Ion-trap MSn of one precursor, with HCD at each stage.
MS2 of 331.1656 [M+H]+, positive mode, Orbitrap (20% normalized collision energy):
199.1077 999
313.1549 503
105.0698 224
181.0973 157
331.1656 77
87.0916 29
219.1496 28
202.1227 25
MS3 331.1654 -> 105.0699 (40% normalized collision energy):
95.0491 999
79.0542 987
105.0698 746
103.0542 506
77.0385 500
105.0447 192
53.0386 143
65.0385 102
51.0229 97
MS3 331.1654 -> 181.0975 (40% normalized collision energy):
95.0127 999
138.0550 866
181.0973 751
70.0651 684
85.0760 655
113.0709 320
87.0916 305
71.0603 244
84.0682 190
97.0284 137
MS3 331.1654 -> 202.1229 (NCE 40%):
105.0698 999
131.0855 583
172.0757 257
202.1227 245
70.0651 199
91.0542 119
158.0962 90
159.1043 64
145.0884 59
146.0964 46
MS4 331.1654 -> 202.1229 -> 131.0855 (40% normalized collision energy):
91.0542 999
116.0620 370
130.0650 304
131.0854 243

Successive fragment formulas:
C18H23N2O4+ -(C10H14N2O4)-> C8H9+
C18H23N2O4+ -(C9H10O2)-> C9H13N2O2+
C18H23N2O4+ -(C5H7NO3)-> C13H16NO+
Formula	C18H22N2O4
Smiles	Cc1ccc(CC(=O)N2CCN(C(=O)C3CC3C(=O)O)CC2)cc1
